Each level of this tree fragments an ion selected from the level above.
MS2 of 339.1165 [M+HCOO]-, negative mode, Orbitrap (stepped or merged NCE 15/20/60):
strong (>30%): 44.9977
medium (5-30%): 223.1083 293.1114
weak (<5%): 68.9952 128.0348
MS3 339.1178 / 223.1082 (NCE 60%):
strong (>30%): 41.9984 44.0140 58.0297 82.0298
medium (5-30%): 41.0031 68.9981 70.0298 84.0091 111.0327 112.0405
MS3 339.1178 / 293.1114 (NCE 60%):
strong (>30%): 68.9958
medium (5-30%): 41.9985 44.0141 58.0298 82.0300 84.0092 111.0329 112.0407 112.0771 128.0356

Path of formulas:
C13H18F3N2O5-, minus C2H3F3O2 gives C11H15N2O3-
C13H18F3N2O5-, minus CH2O2 gives C12H16F3N2O3-
- Assigned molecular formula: C12H17F3N2O3
- Proposed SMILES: CC1(C)CN(C(=O)C2CCC(=O)N2)CC(C(F)(F)F)O1
